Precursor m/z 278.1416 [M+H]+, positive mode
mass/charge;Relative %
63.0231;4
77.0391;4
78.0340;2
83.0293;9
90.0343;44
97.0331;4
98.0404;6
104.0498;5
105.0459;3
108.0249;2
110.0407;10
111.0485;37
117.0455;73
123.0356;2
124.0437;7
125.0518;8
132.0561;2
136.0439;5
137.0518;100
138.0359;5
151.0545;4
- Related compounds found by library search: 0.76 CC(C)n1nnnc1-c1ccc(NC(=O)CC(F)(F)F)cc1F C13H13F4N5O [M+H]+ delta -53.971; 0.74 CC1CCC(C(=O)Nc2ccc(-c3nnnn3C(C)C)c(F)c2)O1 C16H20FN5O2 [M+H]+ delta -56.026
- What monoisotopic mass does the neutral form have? 277.1339
- Which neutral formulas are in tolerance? C13H16FN5O (+1.6 ppm), C12H23NO4S (-1.6 ppm), C10H17F2N5O2 (-2.6 ppm), C8H16F5N5 (+6.3 ppm); 14 CHNOPSFCl formulas within 10 ppm
- Which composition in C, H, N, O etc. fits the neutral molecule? C13H16FN5O
- Precursor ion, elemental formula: C13H17FN5O+
- Fragment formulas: 138.0359 C7H5FNO+, 111.0485 C6H6FN+, 110.0407 C6H5FN+, 90.0343 C6H4N+, 77.0391 C6H5+
- Structure, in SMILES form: n1nnc(-c2ccc(NC(=O)CC)cc2F)n1C(C)C
- Name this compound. N-{3-fluoro-4-[1-(propan-2-yl)-1H-1,2,3,4-tetrazol-5-yl]phenyl}propanamide
- Which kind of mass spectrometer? Bruker timsTOF Pro 2
- Collision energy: 60 eV
- Collision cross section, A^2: 165.3
